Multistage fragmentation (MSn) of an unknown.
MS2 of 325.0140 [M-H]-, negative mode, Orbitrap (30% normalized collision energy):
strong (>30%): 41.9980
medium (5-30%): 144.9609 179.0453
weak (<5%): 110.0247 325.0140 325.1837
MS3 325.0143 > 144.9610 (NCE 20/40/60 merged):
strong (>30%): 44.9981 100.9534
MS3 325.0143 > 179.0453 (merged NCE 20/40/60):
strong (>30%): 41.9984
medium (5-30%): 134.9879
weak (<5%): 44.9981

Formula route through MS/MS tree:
C14H11Cl2N2O3- -(C8H8N2O3)-> C6H3Cl2-
C14H11Cl2N2O3- -(C6H4Cl2)-> C8H7N2O3-
- Formula: C14H12Cl2N2O3
- Write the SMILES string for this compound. O=C(NCCNC(=O)c1ccc(Cl)cc1Cl)c1ccco1
- Which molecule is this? N-(2-{[(2,4-dichlorophenyl)carbonyl]amino}ethyl)furan-2-carboxamide
